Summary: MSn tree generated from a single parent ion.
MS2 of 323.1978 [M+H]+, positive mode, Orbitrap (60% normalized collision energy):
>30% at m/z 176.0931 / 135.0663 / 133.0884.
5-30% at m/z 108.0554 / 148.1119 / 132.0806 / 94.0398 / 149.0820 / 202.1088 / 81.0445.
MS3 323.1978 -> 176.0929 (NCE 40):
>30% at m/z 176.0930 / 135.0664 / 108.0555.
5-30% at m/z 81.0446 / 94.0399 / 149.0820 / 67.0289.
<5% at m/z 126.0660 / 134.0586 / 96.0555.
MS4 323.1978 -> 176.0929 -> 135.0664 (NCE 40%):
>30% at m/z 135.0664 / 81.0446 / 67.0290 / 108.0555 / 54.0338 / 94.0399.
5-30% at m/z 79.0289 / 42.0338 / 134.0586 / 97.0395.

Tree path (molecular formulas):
C18H23N6+ -(C10H13N)-> C8H10N5+ -(C2H3N)-> C6H7N4+
Neutral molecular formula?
C18H22N6
Any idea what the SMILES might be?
Cc1cccc(N2CCN(c3nccn4c(C)nnc34)CC2)c1C
